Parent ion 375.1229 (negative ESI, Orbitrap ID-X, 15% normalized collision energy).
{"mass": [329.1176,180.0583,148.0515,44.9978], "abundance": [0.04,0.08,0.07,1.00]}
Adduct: [M+HCOO]-
Neutral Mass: 330.1247
Candidate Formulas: C17H19ClN4O (-0.1 ppm), C13H20FN4O3P (-3.1 ppm), C14H20ClFN4O2 (-3.6 ppm); 31 CHNOPSFCl formulas within 5 ppm
Formula: C17H19ClN4O
Precursor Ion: C18H20ClN4O3-
Smiles: CC1(C)CN(C(=O)C2CCc3nncn3C2)c2cccc(Cl)c21
